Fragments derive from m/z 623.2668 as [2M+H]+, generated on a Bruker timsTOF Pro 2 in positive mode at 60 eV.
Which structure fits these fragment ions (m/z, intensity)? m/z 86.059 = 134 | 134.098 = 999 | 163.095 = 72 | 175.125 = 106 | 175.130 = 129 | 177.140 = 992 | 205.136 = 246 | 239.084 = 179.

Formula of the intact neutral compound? C14H21N3O3S. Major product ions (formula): 239.084 C11H15N2O2S+; 177.140 C11H17N2+; 134.098 C9H12N+; 86.059 C4H8NO+. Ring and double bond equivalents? 6. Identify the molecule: 2-benzyl-N-ethyl-3-oxo-1,4-diazepane-1-sulfonamide. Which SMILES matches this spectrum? CCNS(=O)(=O)N1CCCNC(=O)C1Cc1ccccc1.
